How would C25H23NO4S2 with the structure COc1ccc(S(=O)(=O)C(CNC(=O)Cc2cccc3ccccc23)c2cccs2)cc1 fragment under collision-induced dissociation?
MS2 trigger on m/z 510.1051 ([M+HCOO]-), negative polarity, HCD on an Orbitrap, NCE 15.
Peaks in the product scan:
| mass/charge | Abundance | assignment |
| --- | --- | --- |
| 41.9980 | 34 | CNO- |
| 44.9976 | 59 |  |
| 141.0703 | 2 | C11H9- |
| 171.0114 | 13 | C7H7O3S- |
| 184.0758 | 100 | C12H10NO- |
| 267.0143 | 48 | C12H11O3S2- |
| 464.0989 | 5 | C25H22NO4S2- |
